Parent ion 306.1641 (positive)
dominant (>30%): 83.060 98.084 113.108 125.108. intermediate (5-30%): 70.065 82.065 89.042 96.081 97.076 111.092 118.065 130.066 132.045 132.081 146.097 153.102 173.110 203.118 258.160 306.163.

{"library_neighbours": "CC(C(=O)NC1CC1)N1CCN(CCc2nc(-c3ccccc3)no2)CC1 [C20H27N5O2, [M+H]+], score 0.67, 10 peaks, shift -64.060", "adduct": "[M+H]+", "formula": "C16H23N3OS", "smiles": "CSCc1ccccc1NC(=O)C1CN2CCN1CC2C", "instrument": "Bruker timsTOF Pro 2", "collision_energy": "40 eV", "ccs": "177.6"}
